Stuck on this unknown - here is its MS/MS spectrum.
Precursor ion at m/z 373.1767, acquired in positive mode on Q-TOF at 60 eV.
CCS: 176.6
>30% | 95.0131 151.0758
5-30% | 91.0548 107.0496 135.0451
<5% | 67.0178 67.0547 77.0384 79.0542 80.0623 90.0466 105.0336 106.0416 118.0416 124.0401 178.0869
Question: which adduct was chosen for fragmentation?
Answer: [M+H]+
Question: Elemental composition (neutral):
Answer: C20H24N2O5
Question: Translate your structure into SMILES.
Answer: COc1ccc(CC(=O)NC2CCN(C(=O)c3ccoc3)CC2)cc1OC
Question: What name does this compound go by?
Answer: 2-(3,4-dimethoxyphenyl)-N-[1-(furan-3-carbonyl)piperidin-4-yl]acetamide
